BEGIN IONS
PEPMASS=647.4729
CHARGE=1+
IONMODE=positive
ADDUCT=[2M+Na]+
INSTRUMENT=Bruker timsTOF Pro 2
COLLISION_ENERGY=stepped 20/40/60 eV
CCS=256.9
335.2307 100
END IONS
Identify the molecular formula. C17H32N2O3
